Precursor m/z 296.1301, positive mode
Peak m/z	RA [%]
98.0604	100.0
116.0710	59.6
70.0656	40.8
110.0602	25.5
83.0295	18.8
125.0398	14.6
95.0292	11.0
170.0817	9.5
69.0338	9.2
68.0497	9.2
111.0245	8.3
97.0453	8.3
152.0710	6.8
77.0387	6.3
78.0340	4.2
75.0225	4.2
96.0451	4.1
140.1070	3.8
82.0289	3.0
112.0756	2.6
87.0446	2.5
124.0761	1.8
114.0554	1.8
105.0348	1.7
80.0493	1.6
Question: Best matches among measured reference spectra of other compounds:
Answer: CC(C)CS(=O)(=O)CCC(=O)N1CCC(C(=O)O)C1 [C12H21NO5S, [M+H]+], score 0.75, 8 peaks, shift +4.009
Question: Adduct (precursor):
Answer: [M+H]+
Question: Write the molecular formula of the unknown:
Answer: C15H18FNO4
Question: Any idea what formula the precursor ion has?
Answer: C15H19FNO4+
Question: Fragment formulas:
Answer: 116.0710 C5H10NO2+; 98.0604 C5H8NO+; 70.0656 C4H8N+
Question: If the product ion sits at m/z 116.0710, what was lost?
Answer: C10H9FO2
Question: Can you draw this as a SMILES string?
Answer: CCC(Oc1ccccc1F)C(=O)N1CCC(C(=O)O)C1
Question: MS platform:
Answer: Bruker timsTOF Pro 2
Question: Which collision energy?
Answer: 60 eV
Question: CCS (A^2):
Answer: 163.6
